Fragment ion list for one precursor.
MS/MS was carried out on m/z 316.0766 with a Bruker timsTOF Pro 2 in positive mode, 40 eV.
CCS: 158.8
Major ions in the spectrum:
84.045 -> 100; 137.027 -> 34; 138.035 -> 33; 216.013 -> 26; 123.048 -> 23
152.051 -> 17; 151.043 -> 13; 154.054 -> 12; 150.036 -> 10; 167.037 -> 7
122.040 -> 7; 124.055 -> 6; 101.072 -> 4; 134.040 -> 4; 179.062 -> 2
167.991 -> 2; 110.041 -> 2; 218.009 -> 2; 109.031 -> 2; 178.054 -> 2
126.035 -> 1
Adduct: [M+H]+
Formula: C12H14FN3O4S
Smiles: CS(=O)(=O)Nc1ccc(F)cc1C(=O)NC1CNC(=O)C1
